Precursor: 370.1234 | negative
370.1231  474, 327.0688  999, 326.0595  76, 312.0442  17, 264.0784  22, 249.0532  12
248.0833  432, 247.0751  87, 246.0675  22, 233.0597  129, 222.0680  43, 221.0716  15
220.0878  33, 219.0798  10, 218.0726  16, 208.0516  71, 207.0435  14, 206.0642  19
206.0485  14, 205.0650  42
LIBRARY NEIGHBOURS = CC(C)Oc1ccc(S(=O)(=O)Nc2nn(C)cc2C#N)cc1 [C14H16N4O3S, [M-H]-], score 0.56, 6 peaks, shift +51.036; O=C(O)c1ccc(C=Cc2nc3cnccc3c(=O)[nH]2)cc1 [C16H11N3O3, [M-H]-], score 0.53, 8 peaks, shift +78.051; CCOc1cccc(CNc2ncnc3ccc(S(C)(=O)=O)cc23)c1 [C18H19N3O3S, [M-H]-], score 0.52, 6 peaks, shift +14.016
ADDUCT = [M-H]-
CANDIDATE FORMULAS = C19H21N3O3S (+0.8 ppm), C13H26ClN3O5S (+6.8 ppm), C12H22FN3O9 (-9.0 ppm); 93 CHNOPSFCl formulas within 10 ppm
FORMULA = C19H21N3O3S
PRECURSOR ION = C19H20N3O3S-
FRAGMENTS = 327.0688 C16H13N3O3S-, 326.0595 C16H12N3O3S-, 248.0833 C15H10N3O-, 220.0878 C14H10N3-
SMILES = Cc1cc(Nc2ncnc3ccc(S(C)(=O)=O)cc23)ccc1OC(C)C
INSTRUMENT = Bruker timsTOF Pro 2
COLLISION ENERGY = stepped 20/40/60 eV
CCS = 198.3
